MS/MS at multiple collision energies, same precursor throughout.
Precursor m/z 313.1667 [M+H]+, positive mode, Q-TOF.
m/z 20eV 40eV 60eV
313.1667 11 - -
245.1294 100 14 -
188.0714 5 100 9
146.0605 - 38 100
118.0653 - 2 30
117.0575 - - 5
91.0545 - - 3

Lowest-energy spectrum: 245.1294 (C14H17N2O2+) on top. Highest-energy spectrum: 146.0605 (C9H8NO+) on top.
- Major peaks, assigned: 245.1294 C14H17N2O2+; 188.0714 C11H10NO2+; 146.0605 C9H8NO+; 118.0653 C8H8N+
- Molecular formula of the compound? C17H20N4O2
- Give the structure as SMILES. CC(=O)N1CCc2cc(C(=O)NCCCn3ccnc3)ccc21
